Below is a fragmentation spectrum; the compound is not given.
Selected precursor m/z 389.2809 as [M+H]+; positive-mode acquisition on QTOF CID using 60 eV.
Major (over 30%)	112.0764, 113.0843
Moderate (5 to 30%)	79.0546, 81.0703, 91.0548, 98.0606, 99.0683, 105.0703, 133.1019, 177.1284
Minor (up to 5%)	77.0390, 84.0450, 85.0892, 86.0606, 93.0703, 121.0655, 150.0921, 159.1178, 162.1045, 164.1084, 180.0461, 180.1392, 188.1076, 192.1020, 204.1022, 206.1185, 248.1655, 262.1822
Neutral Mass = 388.2726
Precursor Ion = C23H37N2O3+
Fragments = 177.1284 C12H17O+, 113.0843 C6H11NO+, 112.0764 C6H10NO+, 99.0683 C5H9NO+, 98.0606 C5H8NO+
Formula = C23H36N2O3
Rdbe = 7
Groups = amide, tertiary amine, benzene ring
Smiles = CC(Oc1cccc(C(C)(C)C)c1)C(=O)N1CCN(C)C2(CCOCC2)CC1
